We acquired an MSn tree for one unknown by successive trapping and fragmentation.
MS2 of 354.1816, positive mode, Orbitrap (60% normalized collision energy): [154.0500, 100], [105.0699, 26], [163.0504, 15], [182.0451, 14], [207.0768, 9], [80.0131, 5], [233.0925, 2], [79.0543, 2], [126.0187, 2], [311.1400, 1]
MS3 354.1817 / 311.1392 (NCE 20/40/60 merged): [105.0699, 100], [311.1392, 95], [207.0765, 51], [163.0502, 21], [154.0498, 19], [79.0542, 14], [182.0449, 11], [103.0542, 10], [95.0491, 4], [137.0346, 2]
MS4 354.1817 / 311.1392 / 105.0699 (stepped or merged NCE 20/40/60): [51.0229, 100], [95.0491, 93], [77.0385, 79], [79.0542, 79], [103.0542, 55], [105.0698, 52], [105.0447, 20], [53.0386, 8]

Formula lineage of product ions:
C20H24N3O3+, minus C2H5N gives C18H19N2O3+, minus C10H10N2O3 gives C8H9+
{"adduct": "[M+H]+", "formula": "C20H23N3O3", "smiles": "C(Cc1ccccc1)N1CCN(C(=O)c2ccc3c(n2)OCCO3)CC1"}
